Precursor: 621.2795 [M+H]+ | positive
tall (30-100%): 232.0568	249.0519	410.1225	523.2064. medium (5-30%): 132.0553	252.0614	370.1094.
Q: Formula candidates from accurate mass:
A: C33H35F3N6O3 (-0.1 ppm), C21H42ClF5N6O7 (-0.2 ppm), C41H39F3S (-0.4 ppm), C30H50ClO7PS (+3.0 ppm), C24H45N8O5PS2 (+4.9 ppm); 323 CHNOPSFCl formulas within 5 ppm
Q: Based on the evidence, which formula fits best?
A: C33H35F3N6O3
Q: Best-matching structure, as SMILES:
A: CC(C)CCNC(=O)c1ccc2c(c1)nc(Nc1n[nH]c3ccc(-c4ccccc4OC(F)(F)F)cc13)n2C1CCC(O)CC1
Q: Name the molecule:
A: IRAK inhibitor 4
Q: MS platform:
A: Orbitrap ID-X
Q: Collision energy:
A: NCE 60%
